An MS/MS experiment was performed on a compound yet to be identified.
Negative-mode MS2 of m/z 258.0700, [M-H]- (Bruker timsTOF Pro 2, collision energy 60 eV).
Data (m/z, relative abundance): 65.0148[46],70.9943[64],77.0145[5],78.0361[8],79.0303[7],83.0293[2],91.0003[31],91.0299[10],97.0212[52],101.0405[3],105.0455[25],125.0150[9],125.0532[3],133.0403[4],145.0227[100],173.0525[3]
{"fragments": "91.0003 C3HF2O-; 79.0303 C4H3N2-; 77.0145 C4HN2-; 70.9943 C3FO-; 65.0148 C3HN2-", "formula": "C10H11F2N3O3", "smiles": "O=C(O)c1cc(NC(=O)C2(C(F)F)CCC2)n[nH]1"}
